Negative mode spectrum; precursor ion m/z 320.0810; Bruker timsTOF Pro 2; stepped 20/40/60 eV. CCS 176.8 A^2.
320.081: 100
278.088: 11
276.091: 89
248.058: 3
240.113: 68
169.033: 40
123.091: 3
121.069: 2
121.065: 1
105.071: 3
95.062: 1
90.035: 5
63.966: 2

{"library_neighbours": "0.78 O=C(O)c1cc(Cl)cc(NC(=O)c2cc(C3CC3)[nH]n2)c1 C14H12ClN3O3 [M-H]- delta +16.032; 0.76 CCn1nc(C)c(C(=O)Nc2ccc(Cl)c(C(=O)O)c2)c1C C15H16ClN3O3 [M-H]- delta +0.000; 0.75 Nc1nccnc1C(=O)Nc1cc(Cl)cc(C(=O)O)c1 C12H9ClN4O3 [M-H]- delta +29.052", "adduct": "[M-H]-", "neutral_mass": "321.0880", "formula": "C15H16ClN3O3", "fragments": "276.091 C14H15ClN3O-, 240.113 C14H14N3O-, 90.035 C6H4N-", "smiles": "CCn1nc(C)c(C(=O)Nc2cc(Cl)cc(C(=O)O)c2)c1C"}
